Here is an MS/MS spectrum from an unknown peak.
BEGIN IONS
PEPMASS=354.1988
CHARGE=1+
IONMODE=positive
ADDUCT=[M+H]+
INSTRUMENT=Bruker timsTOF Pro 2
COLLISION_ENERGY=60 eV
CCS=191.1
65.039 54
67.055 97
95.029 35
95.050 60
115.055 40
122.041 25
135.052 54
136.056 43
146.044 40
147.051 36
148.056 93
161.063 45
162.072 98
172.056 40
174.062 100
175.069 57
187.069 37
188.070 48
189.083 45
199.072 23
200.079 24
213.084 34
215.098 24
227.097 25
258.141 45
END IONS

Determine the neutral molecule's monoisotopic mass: 353.1903
Composition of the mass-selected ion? C21H25FN3O+
What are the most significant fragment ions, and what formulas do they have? 258.141 C15H17FN3+; 189.083 C11H10FN2+; 95.050 C6H7O+; 67.055 C5H7+; 65.039 C5H5+
Suggest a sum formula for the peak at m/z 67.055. C5H7+
If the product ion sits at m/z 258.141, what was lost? C6H8O
Which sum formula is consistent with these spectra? C21H24FN3O
Key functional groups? amide, benzene ring, pyrazole, aryl fluoride, alkyne
Structure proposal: CC(C)C#CC(=O)N1Cc2cnn(-c3ccc(F)cc3)c2CC(C)(C)C1
